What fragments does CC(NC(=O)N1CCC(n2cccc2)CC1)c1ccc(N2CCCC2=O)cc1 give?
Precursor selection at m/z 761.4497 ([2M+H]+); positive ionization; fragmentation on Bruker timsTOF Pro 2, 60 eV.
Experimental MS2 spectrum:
peak_mz	82.0654	118.0665	162.0923	177.1024	188.1074
abundance	11	3	2	6	100
CCS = 276.6
